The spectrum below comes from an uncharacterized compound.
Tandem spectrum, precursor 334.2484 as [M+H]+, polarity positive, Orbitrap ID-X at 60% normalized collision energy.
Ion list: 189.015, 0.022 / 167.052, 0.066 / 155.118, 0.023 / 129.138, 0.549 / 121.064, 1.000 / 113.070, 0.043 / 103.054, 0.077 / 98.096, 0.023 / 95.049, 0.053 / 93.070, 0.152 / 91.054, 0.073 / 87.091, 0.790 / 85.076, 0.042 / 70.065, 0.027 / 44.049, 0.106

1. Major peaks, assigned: 129.138 C7H17N2+, 121.064 C8H9O+, 93.070 C7H9+, 87.091 C4H11N2+, 44.049 C2H6N+
2. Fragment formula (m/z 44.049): C2H6N+
3. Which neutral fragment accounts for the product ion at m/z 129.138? C12H15NO2
4. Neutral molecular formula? C19H31N3O2
5. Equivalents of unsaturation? 6
6. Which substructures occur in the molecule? tertiary amine; urea; benzene ring; piperazine
7. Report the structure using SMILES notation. CC(C)Oc1ccc(C(C)NC(=O)N2CCN(C(C)C)CC2)cc1
